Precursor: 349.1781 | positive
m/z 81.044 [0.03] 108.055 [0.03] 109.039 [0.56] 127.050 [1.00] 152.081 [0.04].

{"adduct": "[M+H]+", "neutral_mass": "348.1710", "candidate_formulas": "C16H21FN6O2 (-0.5 ppm), C17H25N4O2P (-2.0 ppm), C15H25FN2O6 (+3.3 ppm), C13H22F2N6O3 (-3.8 ppm), C23H24O3 (-4.9 ppm); 26 CHNOPSFCl formulas within 5 ppm", "formula": "C16H21FN6O2", "precursor_ion": "C16H22FN6O2+", "smiles": "CC(C)c1nc(N2CCN(C(=O)c3cn(C)cn3)CC2)[nH]c(=O)c1F", "instrument": "Orbitrap ID-X", "collision_energy": "NCE 60"}
